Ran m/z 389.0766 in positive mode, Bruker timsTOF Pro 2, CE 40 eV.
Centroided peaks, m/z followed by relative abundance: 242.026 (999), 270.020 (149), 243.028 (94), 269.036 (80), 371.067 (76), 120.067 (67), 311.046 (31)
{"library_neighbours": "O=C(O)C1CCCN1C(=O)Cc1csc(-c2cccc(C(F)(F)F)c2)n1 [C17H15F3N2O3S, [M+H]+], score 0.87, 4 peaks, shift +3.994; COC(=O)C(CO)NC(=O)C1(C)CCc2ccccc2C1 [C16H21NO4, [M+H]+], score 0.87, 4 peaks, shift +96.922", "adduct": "[M+H]+", "candidate_formulas": "C16H15F3N2O4S (-2.9 ppm), C19H14F6S (-7.0 ppm), C20H13N4O3P (-8.3 ppm), C15H20Cl2F2O5 (+9.6 ppm); 210 CHNOPSFCl formulas within 10 ppm", "formula": "C16H15F3N2O4S", "fragments": "371.067 C16H14F3N2O3S+, 311.046 C14H10F3N2OS+, 120.067 C4H10NO3+", "smiles": "COC(=O)C(O)CNC(=O)Cc1csc(-c2cccc(C(F)(F)F)c2)n1", "name": "methyl (2S)-2-hydroxy-3-(2-{2-[3-(trifluoromethyl)phenyl]-1,3-thiazol-4-yl}acetamido)propanoate"}
